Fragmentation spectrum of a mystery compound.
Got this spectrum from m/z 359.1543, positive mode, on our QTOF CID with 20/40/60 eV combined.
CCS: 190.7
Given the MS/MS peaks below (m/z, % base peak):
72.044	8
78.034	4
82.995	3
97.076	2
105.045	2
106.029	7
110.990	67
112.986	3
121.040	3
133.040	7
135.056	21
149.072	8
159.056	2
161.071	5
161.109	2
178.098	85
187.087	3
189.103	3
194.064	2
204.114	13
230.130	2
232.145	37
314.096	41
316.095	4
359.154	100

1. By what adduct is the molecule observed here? [M+H]+
2. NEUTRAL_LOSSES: C2H7N (dimethylamine or ethylamine) to 314.096
3. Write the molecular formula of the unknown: C18H22N4O2S
4. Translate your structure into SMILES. CN(C)C(=O)c1ccc(N2CCC(NC(=O)c3cccs3)CC2)nc1
